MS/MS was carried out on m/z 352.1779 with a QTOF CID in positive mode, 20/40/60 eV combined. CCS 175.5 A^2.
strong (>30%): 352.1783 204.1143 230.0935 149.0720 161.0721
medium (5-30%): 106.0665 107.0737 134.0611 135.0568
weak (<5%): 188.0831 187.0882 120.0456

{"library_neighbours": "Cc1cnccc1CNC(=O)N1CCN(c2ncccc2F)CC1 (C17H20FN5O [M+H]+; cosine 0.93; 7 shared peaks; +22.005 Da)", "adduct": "[M+H]+", "candidate_formulas": "C12H26F4N3O2P (+2.1 ppm), C19H21N5O2 (+3.1 ppm), C17H31Cl2NO2 (-7.3 ppm); 38 CHNOPSFCl formulas within 10 ppm", "formula": "C19H21N5O2", "smiles": "Cc1cncc(CNC(=O)N2CCN(c3nc4ccccc4o3)CC2)c1", "name": "4-(1,3-benzoxazol-2-yl)-N-[(5-methylpyridin-3-yl)methyl]piperazine-1-carboxamide"}
